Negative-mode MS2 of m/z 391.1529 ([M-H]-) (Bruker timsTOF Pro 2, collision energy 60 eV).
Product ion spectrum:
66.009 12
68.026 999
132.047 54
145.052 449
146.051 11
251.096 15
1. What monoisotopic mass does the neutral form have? 392.1597
2. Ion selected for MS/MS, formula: C20H19N6O3-
3. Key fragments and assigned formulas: 145.052 C7H5N4-, 132.047 C8H6NO-, 68.026 C2H2N3-
4. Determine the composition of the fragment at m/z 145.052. C7H5N4-
5. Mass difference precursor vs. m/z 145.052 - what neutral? C13H14N2O3
6. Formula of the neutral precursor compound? C20H20N6O3
7. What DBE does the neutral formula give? 14
8. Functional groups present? amide, benzene ring, pyridine, morpholine
9. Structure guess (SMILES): Cc1ccc(NC(=O)c2ccc(-n3cncn3)nc2)cc1C(=O)N1CCOCC1
